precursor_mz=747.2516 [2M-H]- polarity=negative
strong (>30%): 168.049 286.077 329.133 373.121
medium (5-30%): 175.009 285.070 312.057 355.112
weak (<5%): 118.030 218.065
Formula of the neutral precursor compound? C19H22N2O4S. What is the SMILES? c1cc(-c2nc(C(=O)N3CCCCC3C(=O)O)cs2)ccc1OC(C)C. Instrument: Bruker timsTOF Pro 2. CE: 60 eV. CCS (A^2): 259.7.
